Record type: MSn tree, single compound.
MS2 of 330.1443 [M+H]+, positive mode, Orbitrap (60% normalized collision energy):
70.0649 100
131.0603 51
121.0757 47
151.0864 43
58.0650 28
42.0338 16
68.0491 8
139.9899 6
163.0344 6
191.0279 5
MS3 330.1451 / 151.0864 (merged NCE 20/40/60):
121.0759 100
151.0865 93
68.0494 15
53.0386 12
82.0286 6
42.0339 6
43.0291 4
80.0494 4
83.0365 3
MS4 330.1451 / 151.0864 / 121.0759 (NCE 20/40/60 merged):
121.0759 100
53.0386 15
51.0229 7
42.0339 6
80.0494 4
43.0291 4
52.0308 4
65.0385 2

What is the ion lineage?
C17H20N3O4+, minus C9H9NO3 gives C8H11N2O+, minus CH2O gives C7H9N2+
Question: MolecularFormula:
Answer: C17H19N3O4
Question: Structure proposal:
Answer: C(=O)(NCc1nn(C)c2c1COCC2)c1ccc(C(=O)OC)cc1
